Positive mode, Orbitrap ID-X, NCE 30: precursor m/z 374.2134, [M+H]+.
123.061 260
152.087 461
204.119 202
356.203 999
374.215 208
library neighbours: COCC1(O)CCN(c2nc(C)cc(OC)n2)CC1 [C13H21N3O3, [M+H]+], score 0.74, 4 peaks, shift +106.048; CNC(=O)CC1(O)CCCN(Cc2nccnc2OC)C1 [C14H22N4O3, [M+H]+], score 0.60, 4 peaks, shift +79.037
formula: C22H28FNO3
fragments: 356.203 C22H27FNO2+, 152.087 C9H11FN+, 123.061 C8H8F+
groups: alcohol; methoxy; tertiary amine; benzene ring; piperidine; aryl fluoride
smiles: COc1cccc(C(O)C2CCN(CCc3ccc(F)cc3)CC2)c1OC
name: Volinanserin
